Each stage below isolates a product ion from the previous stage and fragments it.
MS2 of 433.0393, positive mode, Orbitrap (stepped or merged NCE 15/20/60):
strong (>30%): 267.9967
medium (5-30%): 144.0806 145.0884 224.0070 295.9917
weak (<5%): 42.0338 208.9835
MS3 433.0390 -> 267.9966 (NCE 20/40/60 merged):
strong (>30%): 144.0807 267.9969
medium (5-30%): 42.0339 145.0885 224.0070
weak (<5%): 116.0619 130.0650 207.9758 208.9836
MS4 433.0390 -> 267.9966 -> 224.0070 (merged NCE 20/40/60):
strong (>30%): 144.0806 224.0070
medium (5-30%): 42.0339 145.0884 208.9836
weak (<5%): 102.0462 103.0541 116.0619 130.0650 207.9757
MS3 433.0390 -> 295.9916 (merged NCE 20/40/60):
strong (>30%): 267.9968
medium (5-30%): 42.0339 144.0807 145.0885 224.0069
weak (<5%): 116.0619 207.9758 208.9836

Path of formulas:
C19H18BrN2O5+ -(C8H7NO3)-> C11H11BrNO2+ -(CO2)-> C10H11BrN+
C19H18BrN2O5+ -(C7H7NO2)-> C12H11BrNO3+
What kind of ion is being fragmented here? [M+H]+. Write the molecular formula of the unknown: C19H17BrN2O5. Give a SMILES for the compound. c1(NC(=O)C2c3cc(Br)ccc3CCN2C(=O)OC)ccc2c(c1)OCO2.
